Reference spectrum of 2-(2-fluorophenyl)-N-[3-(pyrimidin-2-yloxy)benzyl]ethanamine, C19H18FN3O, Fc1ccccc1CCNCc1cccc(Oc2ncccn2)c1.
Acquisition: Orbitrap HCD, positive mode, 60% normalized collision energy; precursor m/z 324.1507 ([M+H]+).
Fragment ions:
56.013   8 / 89.039   16 (C7H5+) / 91.054   40 (C7H7+) / 115.054   10 (C9H7+) / 116.049   37 (C8H6N+) / 130.065   38 (C9H8N+) / 142.065   17 / 143.073   9 / 156.068   9 (C10H8N2+) / 157.076   25 (C10H9N2+) / 184.063   35 (C11H8N2O+) / 185.071   100 (C11H9N2O+)
